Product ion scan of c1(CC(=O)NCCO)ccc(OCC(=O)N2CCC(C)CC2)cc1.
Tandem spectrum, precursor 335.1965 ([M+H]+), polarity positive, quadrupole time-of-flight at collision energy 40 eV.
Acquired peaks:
  84.0806/39 = C5H10N+
  91.0547/5 = C7H7+
  98.0965/100 = C6H12N+
  100.1122/25 = C6H14N+
  112.1123/40 = C7H14N+
  113.0838/9 = C6H11NO+
  119.0495/9 = C8H7O+
  126.0915/41 = C7H12NO+
  134.0366/4 = C8H6O2+
  140.1073/61 = C8H14NO+
  147.0444/22 = C9H7O2+
  274.1441/14 = C16H20NO3+
Collision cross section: 180.2
